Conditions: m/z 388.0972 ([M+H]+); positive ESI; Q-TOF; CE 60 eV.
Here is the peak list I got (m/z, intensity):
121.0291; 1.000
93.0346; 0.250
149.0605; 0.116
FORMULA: C18H17N3O5S
FRAGMENTS: 149.0605 C9H9O2+; 121.0291 C7H5O2+; 93.0346 C6H5O+
GROUPS: ester; benzene ring; pyrazole
SMILES: c1ccc(S(=O)(=O)n2nc(OC(=O)c3ccccc3OCC)cc2N)cc1
NAME: 5-amino-1-(benzenesulfonyl)-1H-pyrazol-3-yl 2-ethoxybenzoate
